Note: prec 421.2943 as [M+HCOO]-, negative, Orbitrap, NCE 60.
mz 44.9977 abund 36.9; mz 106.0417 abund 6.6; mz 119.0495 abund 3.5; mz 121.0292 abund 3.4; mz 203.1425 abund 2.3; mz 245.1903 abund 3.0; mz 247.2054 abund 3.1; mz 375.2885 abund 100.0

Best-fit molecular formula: C24H40O3. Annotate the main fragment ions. 375.2885 C24H39O3-, 247.2054 C17H27O-, 245.1903 C17H25O-, 106.0417 C7H6O-, 44.9977 CHO2-. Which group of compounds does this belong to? Steroids and steroid derivatives / Bile acids, alcohols and derivatives. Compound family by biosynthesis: Terpenoids > Steroids. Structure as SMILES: CC(CCC(=O)O)C1CCC2C3CCC4CC(O)CCC4(C)C3CCC12C. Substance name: Lithocholic acid.
